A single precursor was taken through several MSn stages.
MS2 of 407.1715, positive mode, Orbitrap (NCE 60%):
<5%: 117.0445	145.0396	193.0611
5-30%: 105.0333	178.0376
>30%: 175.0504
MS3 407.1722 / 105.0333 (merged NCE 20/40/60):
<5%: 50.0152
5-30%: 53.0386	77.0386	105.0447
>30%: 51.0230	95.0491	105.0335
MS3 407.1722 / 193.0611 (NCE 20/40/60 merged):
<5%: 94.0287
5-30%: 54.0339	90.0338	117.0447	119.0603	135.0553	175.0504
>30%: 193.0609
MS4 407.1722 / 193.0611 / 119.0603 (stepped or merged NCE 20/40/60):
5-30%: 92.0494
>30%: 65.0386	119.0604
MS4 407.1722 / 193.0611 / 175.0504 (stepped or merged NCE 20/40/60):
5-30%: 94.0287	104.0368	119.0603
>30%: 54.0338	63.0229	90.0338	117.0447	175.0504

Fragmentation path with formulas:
C22H23N4O4+, minus C15H18N4O3 gives C7H5O+
1. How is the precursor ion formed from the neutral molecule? [M+H]+
2. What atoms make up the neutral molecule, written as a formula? C22H22N4O4
3. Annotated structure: COc1ccnc2[nH]cc(C(=O)C(=O)N3CCN(C(=O)c4ccccc4)CC3C)c12
